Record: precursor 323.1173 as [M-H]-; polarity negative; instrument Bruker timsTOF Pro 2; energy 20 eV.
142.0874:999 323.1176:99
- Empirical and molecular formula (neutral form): C16H21ClN2O3
- Which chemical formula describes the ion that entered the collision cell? C16H20ClN2O3-
- Key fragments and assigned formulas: 142.0874 C7H12NO2-
- Loss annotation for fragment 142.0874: C9H8ClNO
- SMILES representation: Cc1cc(CNC(=O)N2CC(C)CC(C(=O)O)C2)ccc1Cl
- Which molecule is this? 1-{[(4-chloro-3-methylphenyl)methyl]carbamoyl}-5-methylpiperidine-3-carboxylic acid
